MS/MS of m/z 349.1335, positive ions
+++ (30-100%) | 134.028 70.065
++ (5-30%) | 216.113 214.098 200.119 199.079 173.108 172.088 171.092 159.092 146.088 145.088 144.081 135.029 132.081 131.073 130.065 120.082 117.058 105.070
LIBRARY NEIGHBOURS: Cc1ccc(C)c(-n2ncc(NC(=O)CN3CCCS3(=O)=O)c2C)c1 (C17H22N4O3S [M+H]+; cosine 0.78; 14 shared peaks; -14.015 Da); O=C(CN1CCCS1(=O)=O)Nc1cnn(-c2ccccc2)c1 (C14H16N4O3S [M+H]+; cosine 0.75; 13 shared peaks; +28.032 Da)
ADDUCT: [M+H]+
FORMULA: C16H20N4O3S
SMILES: c1cc(-n2cc(NC(=O)CN3CCCS3(=O)=O)cn2)c(C)cc1C
NAME: N-[1-(2,4-dimethylphenyl)-1H-pyrazol-4-yl]-2-(1,1-dioxo-1lambda6,2-thiazolidin-2-yl)acetamide
INSTRUMENT: Bruker timsTOF Pro 2
COLLISION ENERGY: 60 eV
CCS: 186.5
